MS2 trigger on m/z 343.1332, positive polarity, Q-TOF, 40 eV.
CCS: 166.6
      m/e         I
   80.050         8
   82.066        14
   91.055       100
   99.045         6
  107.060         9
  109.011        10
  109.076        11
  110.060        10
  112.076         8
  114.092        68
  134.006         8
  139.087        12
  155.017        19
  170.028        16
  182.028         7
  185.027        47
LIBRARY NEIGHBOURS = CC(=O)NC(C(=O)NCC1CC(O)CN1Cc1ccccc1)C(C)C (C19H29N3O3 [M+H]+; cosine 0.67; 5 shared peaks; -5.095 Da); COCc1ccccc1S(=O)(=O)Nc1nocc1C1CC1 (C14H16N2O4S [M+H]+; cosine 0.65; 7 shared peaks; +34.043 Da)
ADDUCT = [M+H]+
FORMULA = C15H22N2O5S
NAME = 2-(methoxymethyl)-1-[2-(methoxymethyl)benzenesulfonyl]pyrrolidine-2-carboxamide
SMILES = COCc1ccccc1S(=O)(=O)N1CCCC1(COC)C(N)=O
